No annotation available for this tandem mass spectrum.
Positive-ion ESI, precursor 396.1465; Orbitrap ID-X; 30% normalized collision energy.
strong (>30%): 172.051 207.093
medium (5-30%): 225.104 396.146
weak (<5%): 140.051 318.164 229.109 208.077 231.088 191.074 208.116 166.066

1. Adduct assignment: [M+H]+
2. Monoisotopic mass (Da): 395.1394
3. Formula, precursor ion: C20H19FN5O3+
4. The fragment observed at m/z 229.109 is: C12H13N4O+
5. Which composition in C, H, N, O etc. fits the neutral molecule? C20H18FN5O3
6. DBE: 14
7. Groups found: amide; methoxy; benzene ring; pyridine; pyrazole; aryl fluoride
8. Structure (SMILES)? COc1ccc(C2=NOC(CNC(=O)c3cn[nH]c3-c3ccncc3)C2)cc1F
